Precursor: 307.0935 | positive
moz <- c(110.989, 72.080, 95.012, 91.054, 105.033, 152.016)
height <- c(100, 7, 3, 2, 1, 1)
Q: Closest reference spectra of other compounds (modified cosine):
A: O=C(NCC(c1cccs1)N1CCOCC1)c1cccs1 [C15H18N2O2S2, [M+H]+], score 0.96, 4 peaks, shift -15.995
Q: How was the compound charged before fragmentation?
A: [M+H]+
Q: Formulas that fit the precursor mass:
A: C7H11F5N6O2 (-0.5 ppm), C15H18N2OS2 (+0.5 ppm), C12H19O7P (-2.0 ppm), C8H16F2N2O8 (-4.1 ppm); 33 CHNOPSFCl formulas within 5 ppm
Q: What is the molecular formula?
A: C15H18N2OS2
Q: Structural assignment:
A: O=C(NCC(c1ccsc1)N1CCCC1)c1cccs1
Q: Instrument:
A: Orbitrap ID-X
Q: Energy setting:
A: NCE 60
